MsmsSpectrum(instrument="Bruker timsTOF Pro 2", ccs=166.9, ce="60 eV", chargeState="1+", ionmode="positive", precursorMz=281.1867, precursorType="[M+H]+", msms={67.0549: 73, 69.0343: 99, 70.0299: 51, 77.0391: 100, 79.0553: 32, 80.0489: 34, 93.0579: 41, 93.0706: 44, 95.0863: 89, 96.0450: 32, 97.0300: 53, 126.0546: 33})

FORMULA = C15H24N2O3
NAME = 1-(6-cyclobutyl-1,4-oxazepane-4-carbonyl)-N-methylcyclopropane-1-carboxamide
SMILES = CNC(=O)C1(C(=O)N2CCOCC(C3CCC3)C2)CC1
